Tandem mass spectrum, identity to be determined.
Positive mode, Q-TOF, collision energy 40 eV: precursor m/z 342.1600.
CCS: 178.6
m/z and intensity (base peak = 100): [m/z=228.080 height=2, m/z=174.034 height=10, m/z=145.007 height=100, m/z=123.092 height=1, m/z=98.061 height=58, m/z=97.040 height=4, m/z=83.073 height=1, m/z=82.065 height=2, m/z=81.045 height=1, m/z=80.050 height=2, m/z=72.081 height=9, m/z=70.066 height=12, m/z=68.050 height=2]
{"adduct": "[M+H]+", "formula": "C14H23N5O3S", "smiles": "C=CCN(C)C(=O)NC1CCN(S(=O)(=O)c2cnn(C)c2)CC1"}
